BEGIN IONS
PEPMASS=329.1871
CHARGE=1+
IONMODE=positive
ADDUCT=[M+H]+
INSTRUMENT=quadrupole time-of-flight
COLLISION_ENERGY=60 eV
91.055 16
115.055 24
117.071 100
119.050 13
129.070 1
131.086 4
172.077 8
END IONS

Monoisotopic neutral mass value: 328.1787
Q: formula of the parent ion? C19H25N2O3+
Which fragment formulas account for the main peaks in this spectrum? 172.077 C11H10NO+; 91.055 C7H7+
Which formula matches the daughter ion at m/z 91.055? C7H7+
What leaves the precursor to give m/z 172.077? C8H15NO2
What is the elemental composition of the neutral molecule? C19H24N2O3
Compute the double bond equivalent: 9
Please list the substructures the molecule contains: amide, benzene ring, morpholine
Structure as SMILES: Cc1ccc(-c2cnc(CCC(=O)N3CC(C)OCC3C)o2)cc1
